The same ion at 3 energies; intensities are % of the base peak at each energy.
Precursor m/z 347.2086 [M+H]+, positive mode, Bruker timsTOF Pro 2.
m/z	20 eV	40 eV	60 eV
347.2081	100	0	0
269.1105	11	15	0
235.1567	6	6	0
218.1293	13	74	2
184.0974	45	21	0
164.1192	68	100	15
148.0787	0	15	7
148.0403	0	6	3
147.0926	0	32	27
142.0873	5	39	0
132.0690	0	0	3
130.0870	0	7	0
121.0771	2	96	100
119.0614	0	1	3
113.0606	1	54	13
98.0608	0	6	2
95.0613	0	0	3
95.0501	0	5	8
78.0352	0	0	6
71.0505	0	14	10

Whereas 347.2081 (C18H27N4O3+) is the most intense fragment under gentle conditions, 121.0771 (C7H9N2+) prevails under harsh ones.
FRAGMENTS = 218.1293 C12H16N3O+, 184.0974 C9H14NO3+, 164.1192 C9H14N3+, 147.0926 C9H11N2+, 142.0873 C7H12NO2+, 121.0771 C7H9N2+, 113.0606 C6H9O2+, 71.0505 C4H7O+
FORMULA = C18H26N4O3
NAME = N-{3-oxo-3-[4-(pyridin-2-yl)piperazin-1-yl]propyl}-2-(oxolan-2-yl)acetamide
SMILES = O=C(CC1CCCO1)NCCC(=O)N1CCN(c2ccccn2)CC1
